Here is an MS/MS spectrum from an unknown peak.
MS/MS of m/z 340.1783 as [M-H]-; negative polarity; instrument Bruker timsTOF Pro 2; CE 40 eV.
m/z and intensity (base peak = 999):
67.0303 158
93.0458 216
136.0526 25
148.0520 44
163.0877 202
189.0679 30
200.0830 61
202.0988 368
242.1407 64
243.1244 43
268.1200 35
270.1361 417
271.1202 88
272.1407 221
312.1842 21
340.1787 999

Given [M-H]-, one obtains M = 340.1783 + 1.0073 = 341.1856 Da.
Of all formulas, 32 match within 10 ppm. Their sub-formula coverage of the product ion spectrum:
C18H23N5O2 +1.2 ppm, 100%
C13H26F3N5S -1.5 ppm, 62%
C10H27N7O4S +3.1 ppm, 74%
C13H24ClN9 +3.7 ppm, 71%
C16H22F3N5 +8.3 ppm, 96%
The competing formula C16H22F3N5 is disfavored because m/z 189.0679, explained by C18H23N5O2 as C10H9N2O2-, is not a subformula ion of it.
Highest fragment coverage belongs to C18H23N5O2, which deviates by +1.2 ppm and has RDBE 10.
Explained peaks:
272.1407 C15H18N3O2-, loss of C3H4N2
270.1361 C14H16N5O-, loss of C4H6O
242.1407 C13H16N5-, loss of C5H6O2
202.0988 C11H12N3O-, loss of C7H10N2O
200.0830 C11H10N3O-, loss of C7H12N2O
163.0877 C9H11N2O-, loss of C9H11N3O
148.0520 C7H6N3O-, loss of C11H16N2O
93.0458 C5H5N2-, loss of C13H17N3O2
67.0303 C3H3N2-, loss of C15H19N3O2
Fragments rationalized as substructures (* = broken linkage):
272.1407 *C1CCN(C(=O)c2ccnc(NC(=O)C(C)C)c2)CC1
270.1361 *Nc1cc(C(=O)N2CCC(n3cccn3)CC2)ccn1
202.0988 *Nc1cc(C(=O)N2CCC(*)CC2)ccn1
200.0830 *Nc1cc(C(=O)N2CCC(*)CC2)ccn1
All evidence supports C18H23N5O2 with the connectivity CC(C)C(=O)Nc1cc(C(=O)N2CCC(n3cccn3)CC2)ccn1.
